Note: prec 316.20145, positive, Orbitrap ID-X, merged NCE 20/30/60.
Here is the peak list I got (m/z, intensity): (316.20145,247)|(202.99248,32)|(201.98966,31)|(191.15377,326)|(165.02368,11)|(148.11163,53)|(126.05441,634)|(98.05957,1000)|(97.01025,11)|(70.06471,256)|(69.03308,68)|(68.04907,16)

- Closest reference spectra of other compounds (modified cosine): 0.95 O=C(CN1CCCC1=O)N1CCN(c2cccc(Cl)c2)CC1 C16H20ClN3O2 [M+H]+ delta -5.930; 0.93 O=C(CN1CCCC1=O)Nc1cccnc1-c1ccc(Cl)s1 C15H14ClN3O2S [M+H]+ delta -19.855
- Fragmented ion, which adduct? [M+H]+
- Formulas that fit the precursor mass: C18H25N3O2 (-1.6 ppm), C11H25N9S (-3.8 ppm), C13H28F3N3S (-4.5 ppm); 10 CHNOPSFCl formulas within 5 ppm
- Top-ranked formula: C18H25N3O2
- rdbe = 8
- Tentative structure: Cc1cccc(C)c1N1CCN(C(=O)CN2CCCC2=O)CC1
